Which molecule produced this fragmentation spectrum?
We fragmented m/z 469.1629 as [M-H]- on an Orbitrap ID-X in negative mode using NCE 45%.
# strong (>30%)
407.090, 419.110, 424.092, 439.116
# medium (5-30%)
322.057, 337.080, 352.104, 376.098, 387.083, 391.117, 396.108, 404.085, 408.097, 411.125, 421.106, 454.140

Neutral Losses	CH3 (a methyl radical) to 454.140
Formula	C22H23FN6O5
Groups	lactam, methoxy, aniline nitrogen, benzene ring, pyridine, pyrimidine, aryl fluoride
Smiles	COc1cc(Nc2ncc(F)c(Nc3ccc4c(n3)NC(=O)C(C)(C)O4)n2)cc(OC)c1OC
